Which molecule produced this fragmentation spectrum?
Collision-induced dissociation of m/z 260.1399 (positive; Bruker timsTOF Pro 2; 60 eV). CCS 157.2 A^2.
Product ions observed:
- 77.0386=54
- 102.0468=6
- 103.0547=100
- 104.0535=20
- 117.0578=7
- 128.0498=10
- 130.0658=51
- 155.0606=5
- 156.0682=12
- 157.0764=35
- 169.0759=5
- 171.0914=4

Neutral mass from [M+H]+: 260.1399 - 1.0073 = 259.1326 Da.
My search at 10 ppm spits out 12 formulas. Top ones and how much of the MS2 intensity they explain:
C7H17N9S -0.5 ppm, 24%
C14H17N3O2 +2.1 ppm, 93%
C7H14FN9O +8.1 ppm, 93%
Rather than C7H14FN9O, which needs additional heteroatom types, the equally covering C14H17N3O2 is selected (+2.1 ppm, RDBE 8).
Interpretation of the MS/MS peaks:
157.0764 C10H9N2+, loss of C4H9NO2
156.0682 C10H8N2+, loss of C4H10NO2
130.0658 C9H8N+, loss of C5H10N2O2
128.0498 C9H6N+, loss of C5H12N2O2
77.0386 C6H5+, loss of C8H13N3O2; phenyl
Interpreted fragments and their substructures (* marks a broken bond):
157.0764 *c1ccccc1-n1ccnc1C
156.0682 *c1ccccc1-n1ccnc1C
77.0386 *c1ccccc1*
Note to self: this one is COCC(=O)NCc1ccccc1-n1ccnc1C, C14H17N3O2.
